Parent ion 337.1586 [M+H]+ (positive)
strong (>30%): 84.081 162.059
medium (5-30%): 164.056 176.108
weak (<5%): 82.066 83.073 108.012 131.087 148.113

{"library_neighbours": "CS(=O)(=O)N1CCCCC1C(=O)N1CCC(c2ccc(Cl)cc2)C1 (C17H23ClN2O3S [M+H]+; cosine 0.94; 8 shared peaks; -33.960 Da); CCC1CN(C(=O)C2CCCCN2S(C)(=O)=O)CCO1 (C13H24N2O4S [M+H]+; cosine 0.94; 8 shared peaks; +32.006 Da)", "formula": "C17H24N2O3S", "fragments": "176.108 C11H14NO+, 162.059 C6H12NO2S+, 148.113 C10H14N+, 131.087 C10H11+, 84.081 C5H10N+", "smiles": "CS(=O)(=O)N1CCCCC1C(=O)N1CCC(c2ccccc2)C1", "instrument": "Bruker timsTOF Pro 2", "collision_energy": "40 eV", "ccs": "178.4"}
